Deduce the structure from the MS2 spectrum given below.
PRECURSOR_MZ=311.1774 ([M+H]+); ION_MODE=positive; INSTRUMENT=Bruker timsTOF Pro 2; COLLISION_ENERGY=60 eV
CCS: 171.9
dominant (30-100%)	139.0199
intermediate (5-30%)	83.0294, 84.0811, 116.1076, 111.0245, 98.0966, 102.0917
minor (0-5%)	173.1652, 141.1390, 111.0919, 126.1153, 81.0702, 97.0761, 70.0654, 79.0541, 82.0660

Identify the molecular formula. C16H23FN2O3
Annotated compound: 3-fluoro-2-[4-(2-methoxyethyl)-3,5-dimethylpiperazine-1-carbonyl]phenol
Annotation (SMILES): COCCN1C(C)CN(C(=O)c2c(O)cccc2F)CC1C
